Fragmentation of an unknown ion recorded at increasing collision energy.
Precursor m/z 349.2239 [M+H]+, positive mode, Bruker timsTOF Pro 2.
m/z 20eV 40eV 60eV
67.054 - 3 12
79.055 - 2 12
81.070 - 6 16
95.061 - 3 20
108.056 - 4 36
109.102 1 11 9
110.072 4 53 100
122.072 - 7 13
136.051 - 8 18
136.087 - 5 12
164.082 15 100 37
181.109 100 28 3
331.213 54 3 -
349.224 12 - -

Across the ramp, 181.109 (C8H13N4O+) is the base peak at the low end and 110.072 (C5H8N3+) at the high end.
{"fragments": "331.213 C18H27N4O2+, 181.109 C8H13N4O+, 164.082 C8H10N3O+, 136.087 C7H10N3+, 136.051 C6H6N3O+, 122.072 C6H8N3+, 110.072 C5H8N3+, 109.102 C8H13+", "formula": "C18H28N4O3", "smiles": "CC(C)C1CC(CC(=O)NC2CCN(c3cnn(C)c3)C2=O)CCO1"}
